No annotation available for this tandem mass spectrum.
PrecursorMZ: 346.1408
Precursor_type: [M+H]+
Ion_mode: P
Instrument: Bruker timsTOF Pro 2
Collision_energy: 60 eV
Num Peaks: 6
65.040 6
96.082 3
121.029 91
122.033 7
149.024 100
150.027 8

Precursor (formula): C17H20N3O5+. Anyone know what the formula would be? C17H19N3O5. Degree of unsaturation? 10. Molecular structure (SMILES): Cc1noc(CC2(O)CCCN(C(=O)c3ccc4c(c3)OCO4)C2)n1.
